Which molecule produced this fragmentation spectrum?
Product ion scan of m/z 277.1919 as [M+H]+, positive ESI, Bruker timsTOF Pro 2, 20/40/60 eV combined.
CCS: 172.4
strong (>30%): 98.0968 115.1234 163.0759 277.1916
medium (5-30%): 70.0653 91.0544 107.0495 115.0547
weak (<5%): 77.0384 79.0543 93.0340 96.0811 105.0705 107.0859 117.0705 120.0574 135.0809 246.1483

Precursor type [M+H]+; M(neutral) = 277.1919 - 1.0073 = 276.1846 Da.
8 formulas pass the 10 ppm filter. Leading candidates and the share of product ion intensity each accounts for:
C9H24N8S +0.6 ppm, 46%
C16H24N2O2 +3.1 ppm, 98%
C9H21FN8O +8.6 ppm, 50%
Of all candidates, C16H24N2O2 explains the product ions best (+3.1 ppm, RDBE 6).
Fragment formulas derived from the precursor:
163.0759 C10H11O2+, loss of C6H14N2
120.0574 C8H8O+, loss of C8H17N2O
115.1234 C6H15N2+, loss of C10H10O2
115.0547 C9H7+, loss of C7H18N2O2
98.0968 C6H12N+, loss of C10H13NO2
91.0544 C7H7+, loss of C9H18N2O2; benzyl/tropylium
70.0653 C4H8N+, loss of C12H17NO2
Pieces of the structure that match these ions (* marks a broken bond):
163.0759 *C(=O)c1cc(C(C)C)ccc1O
115.1234 *NC1CCN(C)CC1
115.0547 *c1ccc(C(C)C)cc1*
98.0968 *C1CCN(C)CC1
The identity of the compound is CC(C)c1ccc(O)c(C(=O)NC2CCN(C)CC2)c1, formula C16H24N2O2.
